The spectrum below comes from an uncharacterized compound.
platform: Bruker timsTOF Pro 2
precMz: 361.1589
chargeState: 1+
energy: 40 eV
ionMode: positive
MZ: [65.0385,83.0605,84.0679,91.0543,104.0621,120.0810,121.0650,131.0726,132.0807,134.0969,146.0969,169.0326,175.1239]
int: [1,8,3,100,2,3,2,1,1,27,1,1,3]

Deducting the [M+H]+ adduct from the precursor gives 361.1589 - 1.0073 = 360.1516 Da.
Taking C19H24N2O3S from the 86 candidates at 10 ppm (+2.4 ppm error, RDBE 9).
Observed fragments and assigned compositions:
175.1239 C11H15N2+, loss of C8H10O3S
134.0969 C9H12N+, loss of C10H13NO3S
91.0543 C7H7+, loss of C12H18N2O3S; benzyl/tropylium
84.0679 C4H8N2+, loss of C15H17O3S
83.0605 C4H7N2+, loss of C15H18O3S
Interpreted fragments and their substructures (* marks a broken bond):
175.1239 *N1CCN(Cc2ccccc2)CC1
91.0543 *Cc1ccccc1
84.0679 *N1CCN(*)CC1
83.0605 *N1CCN(*)CC1
Final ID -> COc1ccc(S(=O)(=O)N2CCN(Cc3ccccc3)CC2)cc1C | C19H24N2O3S
